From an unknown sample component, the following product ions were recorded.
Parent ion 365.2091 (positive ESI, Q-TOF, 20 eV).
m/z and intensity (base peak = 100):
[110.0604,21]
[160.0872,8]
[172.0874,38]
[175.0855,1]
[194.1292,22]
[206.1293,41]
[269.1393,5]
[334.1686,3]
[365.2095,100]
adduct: [M+H]+
formula: C20H24N6O
groups: lactam, aniline nitrogen, benzene ring, pyrazole, pyrimidine
smiles: Cc1cccc2c(NCC3CC(=O)N(C)C3c3cnn(C)c3C)ncnc12
name: (4S,5R)-5-(1,5-dimethyl-1H-pyrazol-4-yl)-1-methyl-4-{[(8-methylquinazolin-4-yl)amino]methyl}pyrrolidin-2-one
